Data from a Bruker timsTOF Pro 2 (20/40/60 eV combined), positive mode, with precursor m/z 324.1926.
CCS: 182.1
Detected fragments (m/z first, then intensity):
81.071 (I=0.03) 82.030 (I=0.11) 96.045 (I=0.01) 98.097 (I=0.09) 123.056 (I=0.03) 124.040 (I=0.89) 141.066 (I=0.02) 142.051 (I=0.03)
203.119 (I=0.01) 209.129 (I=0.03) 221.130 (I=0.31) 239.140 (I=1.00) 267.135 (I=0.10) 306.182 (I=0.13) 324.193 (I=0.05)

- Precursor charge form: [M+H]+
- Elemental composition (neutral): C16H25N3O4
- Structure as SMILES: CCCCC(NC(=O)c1nc(C)oc1C)C(O)C(=O)NC1CC1
